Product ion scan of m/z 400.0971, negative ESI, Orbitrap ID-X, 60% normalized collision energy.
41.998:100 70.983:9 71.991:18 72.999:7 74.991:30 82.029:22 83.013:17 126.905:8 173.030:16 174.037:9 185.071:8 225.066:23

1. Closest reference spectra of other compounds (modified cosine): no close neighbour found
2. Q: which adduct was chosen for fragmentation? [M-H]-
3. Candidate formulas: C10H23Cl2F2N5O5 (-0.1 ppm), C19H19N3O5S (-0.4 ppm), C14H20ClN7O3S (+1.7 ppm), C15H22ClF2NO7 (-2.3 ppm); 89 CHNOPSFCl formulas within 5 ppm
4. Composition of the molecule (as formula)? C19H19N3O5S
5. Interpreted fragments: 225.066 C13H9N2O2-; 83.013 C4H3O2-; 82.029 C4H4NO-; 71.991 C2H2NS-; 41.998 CNO-
6. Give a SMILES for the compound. Cc1onc(-c2ccccc2)c1C(=O)NC1C(=O)N2C1SC(C)(C)C2C(=O)O
7. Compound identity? oxacillin
